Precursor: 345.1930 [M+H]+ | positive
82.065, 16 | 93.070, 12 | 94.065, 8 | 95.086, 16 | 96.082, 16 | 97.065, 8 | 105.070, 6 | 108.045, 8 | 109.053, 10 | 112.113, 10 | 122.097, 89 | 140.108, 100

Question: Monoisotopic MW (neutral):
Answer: 344.1848
Question: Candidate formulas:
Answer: C18H24N4O3 (+2.6 ppm), C15H28ClF3N2O (+4.4 ppm), C12H25N8O2P (+5.6 ppm), C12H29ClN4O5 (+8.9 ppm), C15H26ClFN6 (-10.0 ppm); 42 CHNOPSFCl formulas within 10 ppm
Question: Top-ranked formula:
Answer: C18H24N4O3
Question: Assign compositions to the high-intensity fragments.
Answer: 140.108 C8H14NO+; 122.097 C8H12N+; 95.086 C7H11+
Question: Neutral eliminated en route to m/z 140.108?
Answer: C10H11N3O2
Question: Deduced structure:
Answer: Cc1noc(COc2ccc(NC(=O)CCC3CCNCC3)cc2)n1
Question: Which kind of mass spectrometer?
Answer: Bruker timsTOF Pro 2
Question: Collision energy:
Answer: 40 eV
Question: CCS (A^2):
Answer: 179.3
